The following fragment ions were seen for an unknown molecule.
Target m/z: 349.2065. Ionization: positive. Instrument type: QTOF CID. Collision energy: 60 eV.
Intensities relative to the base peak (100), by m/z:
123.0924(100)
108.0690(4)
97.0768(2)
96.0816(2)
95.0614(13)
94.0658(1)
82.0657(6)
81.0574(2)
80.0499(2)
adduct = [M+H]+
neutral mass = 348.1984
precursor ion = C18H29N4OS+
fragments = 123.0924 C7H11N2+, 95.0614 C5H7N2+, 82.0657 C5H8N+
formula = C18H28N4OS
rdbe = 7
groups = tertiary amine; morpholine; pyrazole; thiazole
smiles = CCc1nn(C)cc1CN1CCOC(c2nc(C(C)(C)C)cs2)C1
